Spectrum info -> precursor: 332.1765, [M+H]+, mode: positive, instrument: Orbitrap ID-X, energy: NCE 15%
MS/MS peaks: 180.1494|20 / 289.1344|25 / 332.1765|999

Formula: C18H22FN3O2
Elemental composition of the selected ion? C18H23FN3O2+
SMILES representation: N#CC1CCC(N2CCN(C(=O)COc3ccc(F)cc3)CC2)C1
